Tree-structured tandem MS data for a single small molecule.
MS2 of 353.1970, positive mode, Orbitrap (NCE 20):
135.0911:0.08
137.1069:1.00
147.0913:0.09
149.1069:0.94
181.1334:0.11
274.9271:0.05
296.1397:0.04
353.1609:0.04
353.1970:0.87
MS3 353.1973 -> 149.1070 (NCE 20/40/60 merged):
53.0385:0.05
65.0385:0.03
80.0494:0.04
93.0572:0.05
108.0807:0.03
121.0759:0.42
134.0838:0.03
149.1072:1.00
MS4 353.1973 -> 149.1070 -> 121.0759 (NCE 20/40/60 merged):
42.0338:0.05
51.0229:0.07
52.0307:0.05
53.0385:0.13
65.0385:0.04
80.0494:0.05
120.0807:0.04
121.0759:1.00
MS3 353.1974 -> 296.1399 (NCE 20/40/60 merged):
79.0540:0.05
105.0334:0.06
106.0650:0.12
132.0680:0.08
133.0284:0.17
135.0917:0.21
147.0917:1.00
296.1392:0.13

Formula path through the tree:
C20H25N4O2+ -(C11H12N2O2)-> C9H13N2+ -(C2H4)-> C7H9N2+
C20H25N4O2+ -(C3H7N)-> C17H18N3O2+
Question: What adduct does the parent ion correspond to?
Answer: [M+H]+
Question: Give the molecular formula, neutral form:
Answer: C20H24N4O2
Question: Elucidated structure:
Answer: Cn1nc2c(c1CNC(=O)c1cccc(C(=O)NC3CC3)c1)CCCC2
